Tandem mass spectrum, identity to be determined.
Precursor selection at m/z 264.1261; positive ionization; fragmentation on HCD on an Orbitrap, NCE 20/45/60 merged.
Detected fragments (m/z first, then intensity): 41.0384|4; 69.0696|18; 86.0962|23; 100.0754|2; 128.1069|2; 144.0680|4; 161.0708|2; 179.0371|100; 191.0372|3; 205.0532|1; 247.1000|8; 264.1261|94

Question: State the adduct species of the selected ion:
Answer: [M+H]+
Question: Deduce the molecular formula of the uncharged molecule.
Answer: C14H18ClN3
Question: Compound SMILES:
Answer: CC(CCCN)Nc1ccnc2cc(Cl)ccc12
Question: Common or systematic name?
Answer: Didesethyl Chloroquine
